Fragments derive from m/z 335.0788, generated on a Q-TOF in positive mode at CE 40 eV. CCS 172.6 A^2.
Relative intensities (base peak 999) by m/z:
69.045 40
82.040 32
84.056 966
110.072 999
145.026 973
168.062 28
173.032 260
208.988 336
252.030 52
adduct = [M+H]+
candidate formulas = C12H13F3N4O2S (+1.2 ppm), C14H20ClO5P (-6.5 ppm), C16H13F2N2O2P (+9.7 ppm); 100 CHNOPSFCl formulas within 10 ppm
formula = C12H13F3N4O2S
fragments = 252.030 C9H9F3NO2S+; 208.988 C7H4F3O2S+; 145.026 C7H4F3+; 110.072 C5H8N3+; 84.056 C3H6N3+; 82.040 C3H4N3+
smiles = FC(F)(F)c1ccc(S(=O)(=O)NC(C)c2nncn2C)cc1
